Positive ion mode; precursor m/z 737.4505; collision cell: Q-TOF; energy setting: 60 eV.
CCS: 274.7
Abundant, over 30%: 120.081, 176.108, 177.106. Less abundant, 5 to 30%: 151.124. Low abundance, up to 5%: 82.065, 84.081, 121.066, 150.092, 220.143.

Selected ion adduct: [2M+H]+. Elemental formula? C21H28N4O2. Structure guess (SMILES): CCC(=O)Nc1ccc(C(C)NC(=O)N2CCC(n3cccc3)CC2)cc1.
